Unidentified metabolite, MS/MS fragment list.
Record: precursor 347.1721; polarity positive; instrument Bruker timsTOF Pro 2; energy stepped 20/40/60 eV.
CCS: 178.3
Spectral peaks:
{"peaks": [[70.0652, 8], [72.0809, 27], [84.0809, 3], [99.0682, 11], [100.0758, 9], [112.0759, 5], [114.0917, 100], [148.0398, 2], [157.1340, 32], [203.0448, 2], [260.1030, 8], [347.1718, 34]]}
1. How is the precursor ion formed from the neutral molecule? [M+H]+
2. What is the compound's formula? C17H22N4O4
3. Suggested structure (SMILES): CN(CCN1CCOCC1)Cc1nc(-c2ccc3c(c2)OCO3)no1
